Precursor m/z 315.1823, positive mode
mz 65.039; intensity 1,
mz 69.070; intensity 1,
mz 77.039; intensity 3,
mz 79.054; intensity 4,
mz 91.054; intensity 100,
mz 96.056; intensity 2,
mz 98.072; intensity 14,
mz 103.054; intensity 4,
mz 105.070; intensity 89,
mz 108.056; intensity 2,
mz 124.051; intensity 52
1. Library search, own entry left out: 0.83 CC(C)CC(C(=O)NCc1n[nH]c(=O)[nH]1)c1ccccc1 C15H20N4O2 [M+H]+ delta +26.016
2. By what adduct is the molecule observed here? [M+H]+
3. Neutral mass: 314.1743
4. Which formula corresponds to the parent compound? C17H22N4O2
5. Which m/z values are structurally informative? 77.039 = phenyl
6. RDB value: 9
7. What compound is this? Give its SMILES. c1ccc(C(C)(C)C(C)NC(=O)C(=O)Nc2ccn(C)n2)cc1
8. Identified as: N-(1-methyl-1H-pyrazol-3-yl)-N'-(3-methyl-3-phenylbutan-2-yl)ethanediamide
9. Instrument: Bruker timsTOF Pro 2
10. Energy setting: 40 eV
11. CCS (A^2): 182.1
